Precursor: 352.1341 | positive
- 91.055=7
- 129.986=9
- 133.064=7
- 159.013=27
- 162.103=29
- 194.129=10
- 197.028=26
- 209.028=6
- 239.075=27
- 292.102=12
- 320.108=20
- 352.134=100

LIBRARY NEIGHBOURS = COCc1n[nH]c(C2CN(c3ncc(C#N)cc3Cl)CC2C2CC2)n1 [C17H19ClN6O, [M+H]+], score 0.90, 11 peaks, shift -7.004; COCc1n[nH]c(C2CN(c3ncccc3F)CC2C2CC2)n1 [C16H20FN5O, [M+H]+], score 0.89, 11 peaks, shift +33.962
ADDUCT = [M+H]+
CANDIDATE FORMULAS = C16H19ClFN5O (+1.7 ppm), C14H18FN7OS (-2.7 ppm), C14H15F2N7O2 (+3.7 ppm), C15H24F2NO2PS (+9.9 ppm); 75 CHNOPSFCl formulas within 10 ppm
FORMULA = C16H19ClFN5O
FRAGMENTS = 320.108 C15H16ClFN5+; 239.075 C12H13ClFN2+; 197.028 C9H7ClFN2+; 194.129 C10H16N3O+; 162.103 C9H12N3+; 159.013 C6H5ClFN2+; 129.986 C5H2ClFN+; 91.055 C7H7+
SMILES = COCc1n[nH]c(C2CN(c3ncc(Cl)cc3F)CC2C2CC2)n1
NAME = 5-chloro-2-[(3R,4R)-3-cyclopropyl-4-[3-(methoxymethyl)-1H-1,2,4-triazol-5-yl]pyrrolidin-1-yl]-3-fluoropyridine
INSTRUMENT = Bruker timsTOF Pro 2
COLLISION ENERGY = stepped 20/40/60 eV
CCS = 179.2
